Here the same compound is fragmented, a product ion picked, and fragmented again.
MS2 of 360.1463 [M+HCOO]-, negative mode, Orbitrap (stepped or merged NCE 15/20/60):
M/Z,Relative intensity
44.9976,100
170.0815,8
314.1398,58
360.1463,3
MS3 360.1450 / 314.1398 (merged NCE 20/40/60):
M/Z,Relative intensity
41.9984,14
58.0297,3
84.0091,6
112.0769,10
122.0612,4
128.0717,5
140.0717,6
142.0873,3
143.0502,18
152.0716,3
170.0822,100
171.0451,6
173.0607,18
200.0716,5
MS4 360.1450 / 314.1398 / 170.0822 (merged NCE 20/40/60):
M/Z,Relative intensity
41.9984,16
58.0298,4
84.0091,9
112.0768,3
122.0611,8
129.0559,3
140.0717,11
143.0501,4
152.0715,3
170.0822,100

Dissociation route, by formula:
C19H22NO6-, minus CH2O2 gives C18H20NO4-, minus C10H8O gives C8H12NO3-
Question: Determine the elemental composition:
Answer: C18H21NO4
Question: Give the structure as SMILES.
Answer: O=C(NCC(O)c1ccc(-c2ccco2)cc1)C1CCOCC1
